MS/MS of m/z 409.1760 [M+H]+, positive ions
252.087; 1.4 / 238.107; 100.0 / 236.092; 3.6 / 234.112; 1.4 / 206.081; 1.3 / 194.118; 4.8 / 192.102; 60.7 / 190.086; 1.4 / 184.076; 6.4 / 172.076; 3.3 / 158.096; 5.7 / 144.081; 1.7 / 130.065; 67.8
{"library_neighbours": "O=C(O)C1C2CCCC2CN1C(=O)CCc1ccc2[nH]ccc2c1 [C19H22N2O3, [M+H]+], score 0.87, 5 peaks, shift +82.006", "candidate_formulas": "C23H24N2O5 (+0.5 ppm), C23H30ClFOS (-0.7 ppm), C18H24F4N2O4 (+3.7 ppm), C16H21FN8O4 (+4.3 ppm), C14H23F3N8OS (+4.8 ppm); 70 CHNOPSFCl formulas within 5 ppm", "formula": "C23H24N2O5", "fragments": "238.107 C12H16NO4+; 236.092 C12H14NO4+; 194.118 C11H16NO2+; 192.102 C11H14NO2+; 184.076 C12H10NO+; 172.076 C11H10NO+; 130.065 C9H8N+", "rdbe": "13", "class": "Indoles and derivatives / Tryptamines and derivatives", "smiles": "COc1cc2c(cc1OC)CN(C(=O)CCc1c[nH]c3ccccc13)C(C(=O)O)C2", "instrument": "Orbitrap ID-X", "collision_energy": "NCE 30%"}
